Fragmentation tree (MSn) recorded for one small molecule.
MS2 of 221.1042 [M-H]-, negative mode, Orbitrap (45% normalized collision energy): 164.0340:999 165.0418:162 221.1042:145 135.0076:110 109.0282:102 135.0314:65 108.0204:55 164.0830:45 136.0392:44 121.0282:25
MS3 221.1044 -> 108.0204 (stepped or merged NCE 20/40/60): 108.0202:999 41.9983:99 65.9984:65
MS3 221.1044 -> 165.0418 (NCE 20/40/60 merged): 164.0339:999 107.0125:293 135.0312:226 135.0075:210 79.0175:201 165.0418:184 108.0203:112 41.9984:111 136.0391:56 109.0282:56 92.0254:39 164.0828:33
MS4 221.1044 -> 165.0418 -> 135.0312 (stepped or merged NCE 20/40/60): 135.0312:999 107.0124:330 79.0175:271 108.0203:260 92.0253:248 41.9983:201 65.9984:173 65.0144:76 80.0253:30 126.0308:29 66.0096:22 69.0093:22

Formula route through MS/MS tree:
C10H13N4O2- -(C4H8)-> C6H5N4O2- -(CH2O)-> C5H3N4O-
{"formula": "C10H14N4O2", "name": "3-Isobutyl-1-methylxanthine", "smiles": "CC(C)Cn1c(=O)n(C)c(=O)c2[nH]cnc21"}
